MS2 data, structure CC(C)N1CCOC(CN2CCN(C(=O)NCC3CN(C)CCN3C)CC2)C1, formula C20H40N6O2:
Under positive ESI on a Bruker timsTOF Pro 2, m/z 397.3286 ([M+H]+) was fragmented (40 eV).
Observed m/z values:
abundant [above 30% of base peak]: 170.129 [C8H16N3O+]
less abundant [5-30%]: 228.208 [C12H26N3O+] 125.108 [C7H13N2+] 142.123 [C8H16NO+]
low abundance [below 5%]: 112.100 [C6H12N2+] 127.124 [C7H15N2+]
